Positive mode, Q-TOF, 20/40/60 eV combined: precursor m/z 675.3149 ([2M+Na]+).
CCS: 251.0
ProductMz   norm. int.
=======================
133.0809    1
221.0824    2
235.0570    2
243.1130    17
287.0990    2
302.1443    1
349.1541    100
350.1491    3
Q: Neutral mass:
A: 326.1630
Q: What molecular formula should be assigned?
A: C19H22N2O3
Q: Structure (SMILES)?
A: COc1c(C)cnc(CN(C)C(=O)C2Cc3ccccc3O2)c1C
